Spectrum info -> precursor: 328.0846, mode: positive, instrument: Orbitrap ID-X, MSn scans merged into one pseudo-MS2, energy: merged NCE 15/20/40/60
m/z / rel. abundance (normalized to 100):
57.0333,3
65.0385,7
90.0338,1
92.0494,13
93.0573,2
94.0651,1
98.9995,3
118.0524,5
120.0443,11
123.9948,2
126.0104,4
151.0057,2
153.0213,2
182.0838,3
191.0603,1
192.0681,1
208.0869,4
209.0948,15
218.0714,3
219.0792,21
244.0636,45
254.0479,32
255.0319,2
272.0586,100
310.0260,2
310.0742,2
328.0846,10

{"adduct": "[M+H]+", "candidate_formulas": "C17H14ClN3O2 (-0.4 ppm), C12H11F2N5O4 (-1.8 ppm), C9H17F4NO5S (+3.0 ppm), C15H18FNO2S2 (+3.1 ppm); 32 CHNOPSFCl formulas within 5 ppm", "formula": "C17H14ClN3O2", "fragments": "272.0586 C14H11ClN3O+; 254.0479 C14H9ClN3+; 244.0636 C13H11ClN3+; 120.0443 C7H6NO+; 92.0494 C6H6N+", "rdbe": "12", "smiles": "CCC(=O)Nc1ccccc1-c1nc2cc(Cl)ccc2[nH]c1=O"}
